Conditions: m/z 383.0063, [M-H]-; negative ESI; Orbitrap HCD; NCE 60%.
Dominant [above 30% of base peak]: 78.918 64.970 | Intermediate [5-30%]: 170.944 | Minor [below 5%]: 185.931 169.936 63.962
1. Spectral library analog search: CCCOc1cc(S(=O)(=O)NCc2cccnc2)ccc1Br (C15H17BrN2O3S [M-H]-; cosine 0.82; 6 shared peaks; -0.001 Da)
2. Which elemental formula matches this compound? C15H17BrN2O3S
3. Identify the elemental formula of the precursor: C15H16BrN2O3S-
4. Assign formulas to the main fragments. 170.944 C6H4BrO-, 78.918 Br-, 64.970 HO2S-
5. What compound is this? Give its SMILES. CCCOc1cc(S(=O)(=O)NCc2ccncc2)ccc1Br
